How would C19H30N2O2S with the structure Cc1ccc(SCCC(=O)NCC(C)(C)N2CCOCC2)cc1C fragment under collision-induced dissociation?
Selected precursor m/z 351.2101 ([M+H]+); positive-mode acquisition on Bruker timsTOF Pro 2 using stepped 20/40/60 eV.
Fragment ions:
351.211 999
151.059 729
264.142 613
137.043 555
193.069 342
165.074 212
88.076 210
72.081 176
107.086 95
105.071 74
160.089 53
CCS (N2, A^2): 186.0
